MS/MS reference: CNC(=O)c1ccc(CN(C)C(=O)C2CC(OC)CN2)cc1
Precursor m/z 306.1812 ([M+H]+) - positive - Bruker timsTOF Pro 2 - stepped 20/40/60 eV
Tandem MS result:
INTENSE (> 30 %) at m/z 241.1339; 179.1181; 148.0760; 142.0655; 120.0810; 100.0758; 68.0497.
MODERATE (5–30 %) at m/z 187.0870.
